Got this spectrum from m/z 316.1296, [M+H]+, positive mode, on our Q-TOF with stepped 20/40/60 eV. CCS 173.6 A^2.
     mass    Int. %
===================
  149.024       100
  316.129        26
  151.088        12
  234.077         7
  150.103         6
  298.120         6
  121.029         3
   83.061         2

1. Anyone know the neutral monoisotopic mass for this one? 315.1219
2. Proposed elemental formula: C16H17N3O4
3. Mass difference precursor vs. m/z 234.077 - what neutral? C4H6N2
4. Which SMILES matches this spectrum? Cn1nccc1C1OCCC1NC(=O)c1cccc2c1OCO2
